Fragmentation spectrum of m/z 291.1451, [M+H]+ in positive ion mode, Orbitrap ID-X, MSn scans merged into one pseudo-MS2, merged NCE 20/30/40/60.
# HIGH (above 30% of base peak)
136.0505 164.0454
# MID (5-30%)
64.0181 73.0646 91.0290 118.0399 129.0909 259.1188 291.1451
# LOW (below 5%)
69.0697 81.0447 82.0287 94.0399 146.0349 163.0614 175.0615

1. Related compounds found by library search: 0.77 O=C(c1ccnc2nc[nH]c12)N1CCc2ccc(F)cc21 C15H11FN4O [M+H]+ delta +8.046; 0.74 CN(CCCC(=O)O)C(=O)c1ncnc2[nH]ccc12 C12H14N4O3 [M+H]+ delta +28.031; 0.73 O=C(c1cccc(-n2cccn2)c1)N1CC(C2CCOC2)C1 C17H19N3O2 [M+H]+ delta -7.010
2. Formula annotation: C14H18N4O3
3. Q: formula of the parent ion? C14H19N4O3+
4. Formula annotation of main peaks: 259.1188 C13H15N4O2+, 175.0615 C8H7N4O+, 129.0909 C7H13O2+, 118.0399 C6H4N3+, 73.0646 C4H9O+
5. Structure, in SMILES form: COC(=O)C(C)(C)CCNC(=O)c1ccnc2nc[nH]c12
